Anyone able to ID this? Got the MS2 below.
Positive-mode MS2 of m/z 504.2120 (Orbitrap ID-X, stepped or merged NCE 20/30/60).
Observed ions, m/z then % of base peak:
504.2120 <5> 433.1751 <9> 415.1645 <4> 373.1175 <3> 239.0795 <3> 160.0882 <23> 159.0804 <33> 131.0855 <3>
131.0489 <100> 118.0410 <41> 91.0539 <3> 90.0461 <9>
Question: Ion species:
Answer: [M+H]+
Question: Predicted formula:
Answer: C26H28F3N3O4
Question: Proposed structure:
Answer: CCCC(Oc1cc(C)c(-n2cc(C(F)(F)F)cn2)c(C)c1)c1ccc(C(=O)NCCC(=O)O)cc1
Question: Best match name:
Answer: glucagon receptor antagonists-4
